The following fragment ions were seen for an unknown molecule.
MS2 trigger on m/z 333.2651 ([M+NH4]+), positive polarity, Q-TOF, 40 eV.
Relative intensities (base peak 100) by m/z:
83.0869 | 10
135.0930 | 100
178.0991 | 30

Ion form [M+NH4]+; neutral M computed as 333.2651 - 18.0338 = 315.2313.
Even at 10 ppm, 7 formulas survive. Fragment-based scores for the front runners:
C19H29N3O +0.7 ppm, 100%
C16H30FN3O2 -3.0 ppm, 100%
C17H34NO2P -4.6 ppm, 100%
C18H34ClNO -5.1 ppm, 100%
C12H26FN9 +5.6 ppm, 7%
Tie-break: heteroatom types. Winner C19H29N3O (+0.7 ppm, RDBE 7); runner-up C16H30FN3O2 needs more element kinds.
Interpretation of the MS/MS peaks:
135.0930 C8H11N2+, loss of C11H22N2O
83.0869 C6H11+, loss of C13H22N4O
Solution: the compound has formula C19H29N3O and SMILES CC(=O)N1CCN(Cc2ccc(NC(C)CC3CC3)cc2)CC1.
